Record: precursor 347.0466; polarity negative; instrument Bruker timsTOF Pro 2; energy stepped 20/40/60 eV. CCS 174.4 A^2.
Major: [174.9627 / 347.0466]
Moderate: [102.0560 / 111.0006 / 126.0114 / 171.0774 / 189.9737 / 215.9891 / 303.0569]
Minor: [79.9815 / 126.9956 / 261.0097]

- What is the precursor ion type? [M-H]-
- what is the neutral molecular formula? C13H17ClN2O5S
- Compound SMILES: CCC(NC(=O)C(C)NS(=O)(=O)c1ccc(Cl)cc1)C(=O)O
- Common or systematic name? 2-[2-(4-chlorobenzenesulfonamido)propanamido]butanoic acid
